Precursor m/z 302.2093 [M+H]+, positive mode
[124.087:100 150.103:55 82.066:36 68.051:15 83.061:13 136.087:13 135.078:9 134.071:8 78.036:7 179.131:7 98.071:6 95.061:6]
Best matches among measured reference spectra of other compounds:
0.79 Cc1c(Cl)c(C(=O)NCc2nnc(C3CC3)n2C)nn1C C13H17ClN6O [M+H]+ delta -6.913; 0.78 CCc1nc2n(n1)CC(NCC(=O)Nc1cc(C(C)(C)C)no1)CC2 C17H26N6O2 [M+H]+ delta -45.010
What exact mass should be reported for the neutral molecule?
301.2015
Formulas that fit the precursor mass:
C17H26F3N (+1.0 ppm), C15H23N7 (+1.8 ppm), C9H25F2N7O2 (-5.8 ppm), C12H27N7S (-9.4 ppm); 9 CHNOPSFCl formulas within 10 ppm
Molecular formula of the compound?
C15H23N7
Which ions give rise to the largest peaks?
179.131 C9H15N4+; 150.103 C8H12N3+; 136.087 C7H10N3+; 135.078 C7H9N3+; 134.071 C7H8N3+; 124.087 C6H10N3+; 82.066 C5H8N+; 68.051 C4H6N+
Substructure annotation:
secondary amine
Output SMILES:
CCc1nc2n(n1)CC(NCc1nnc(C3CC3)n1C)CC2
MS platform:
Bruker timsTOF Pro 2
CE:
60 eV
Collision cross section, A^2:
169.8
